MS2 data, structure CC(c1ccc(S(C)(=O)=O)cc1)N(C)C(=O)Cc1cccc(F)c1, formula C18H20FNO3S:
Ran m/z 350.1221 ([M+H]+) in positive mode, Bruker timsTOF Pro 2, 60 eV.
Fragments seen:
77.0387 <36%> [C6H5+]
83.0292 <7%>
91.0545 <29%> [C7H7+]
93.0705 <21%>
103.0548 <35%> [C8H7+]
109.0453 <100%> [C7H6F+]
111.0610 <4%> [C7H8F+]
121.0655 <44%>
Collision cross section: 189.0
